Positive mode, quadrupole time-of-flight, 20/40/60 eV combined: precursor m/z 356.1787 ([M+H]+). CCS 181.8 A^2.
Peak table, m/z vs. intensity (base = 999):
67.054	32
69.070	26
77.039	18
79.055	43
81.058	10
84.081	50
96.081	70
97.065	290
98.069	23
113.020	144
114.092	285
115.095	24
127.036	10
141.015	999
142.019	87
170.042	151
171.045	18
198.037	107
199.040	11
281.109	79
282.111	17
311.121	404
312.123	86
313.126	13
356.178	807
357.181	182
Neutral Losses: C2H7N (dimethylamine or ethylamine) to 311.121
Formula: C17H23F2N3O3
Groups: amide, tertiary amine, benzene ring, aryl fluoride
Smiles: CN(C)C1(CNC(=O)CNC(=O)c2cc(F)cc(F)c2)CCOCC1
